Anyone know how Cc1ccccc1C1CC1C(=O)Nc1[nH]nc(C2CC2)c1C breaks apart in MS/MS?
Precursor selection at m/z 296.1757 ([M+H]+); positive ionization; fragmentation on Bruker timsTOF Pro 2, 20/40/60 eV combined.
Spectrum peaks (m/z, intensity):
91.055 | 184; 94.066 | 39; 96.058 | 66; 97.064 | 95; 110.072 | 59; 115.055 | 223; 116.063 | 150; 128.063 | 33; 129.071 | 102; 131.087 | 317; 136.088 | 35; 138.103 | 424; 141.071 | 168; 144.058 | 211; 156.082 | 36; 159.081 | 64; 164.083 | 58; 204.114 | 42; 278.165 | 221; 296.176 | 1000
